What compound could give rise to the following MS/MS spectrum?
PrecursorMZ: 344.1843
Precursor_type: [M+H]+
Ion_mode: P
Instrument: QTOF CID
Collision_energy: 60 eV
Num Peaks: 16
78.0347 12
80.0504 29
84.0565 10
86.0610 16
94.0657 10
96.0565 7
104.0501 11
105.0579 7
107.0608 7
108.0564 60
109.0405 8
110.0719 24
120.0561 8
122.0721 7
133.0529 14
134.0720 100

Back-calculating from [M+H]+, 344.1843 - 1.0073 yields a neutral mass of 343.1770 Da.
Elemental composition C16H21N7O2 (+3.9 ppm, RDBE 10), picked from 39 formulas within 10 ppm.
Formulas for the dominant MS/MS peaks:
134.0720 C7H8N3+, loss of C9H14N4O2
133.0529 C6H5N4+, loss of C10H17N3O2
110.0719 C5H8N3+, loss of C11H14N4O2
108.0564 C5H6N3+, loss of C11H16N4O2
86.0610 C4H8NO+, loss of C12H14N6O
80.0504 C5H6N+, loss of C11H16N6O2
78.0347 C5H4N+, loss of C11H18N6O2
Verdict: COC1CC(c2nc(C)n[nH]2)N(Cc2cc(-c3cnn(C)c3)no2)C1 (formula C16H21N7O2).
